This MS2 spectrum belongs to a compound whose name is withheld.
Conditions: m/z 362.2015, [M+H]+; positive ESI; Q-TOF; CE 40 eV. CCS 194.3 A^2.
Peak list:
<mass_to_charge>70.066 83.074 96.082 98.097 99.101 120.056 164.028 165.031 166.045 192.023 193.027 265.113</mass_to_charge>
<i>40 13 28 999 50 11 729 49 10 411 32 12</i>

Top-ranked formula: C18H27N5OS
Structural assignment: CC(C)CN(C(=O)c1cnc(-c2cnn(C)c2)s1)C1CCN(C)CC1
Name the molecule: 2-(1-methyl-1H-pyrazol-4-yl)-N-(1-methylpiperidin-4-yl)-N-(2-methylpropyl)-1,3-thiazole-5-carboxamide
